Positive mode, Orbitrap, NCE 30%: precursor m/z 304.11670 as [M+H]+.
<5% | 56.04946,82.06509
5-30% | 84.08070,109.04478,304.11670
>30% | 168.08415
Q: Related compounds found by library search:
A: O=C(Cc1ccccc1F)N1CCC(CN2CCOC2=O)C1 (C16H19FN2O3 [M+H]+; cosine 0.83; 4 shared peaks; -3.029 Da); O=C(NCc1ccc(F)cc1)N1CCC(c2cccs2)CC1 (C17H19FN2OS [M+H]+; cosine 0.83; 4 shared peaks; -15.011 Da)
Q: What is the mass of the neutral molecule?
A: 303.1093
Q: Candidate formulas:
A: C11H17F4NO4 (+0.2 ppm), C17H18FNOS (+0.4 ppm), C14H19F2NO2S (-3.4 ppm), C12H13N7O3 (+4.7 ppm); 19 CHNOPSFCl formulas within 5 ppm
Q: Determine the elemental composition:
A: C17H18FNOS
Q: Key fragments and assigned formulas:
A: 168.08415 C9H14NS+, 109.04478 C7H6F+, 84.08070 C5H10N+
Q: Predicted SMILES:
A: O=C(Cc1ccc(F)cc1)N1CCC(c2ccsc2)CC1
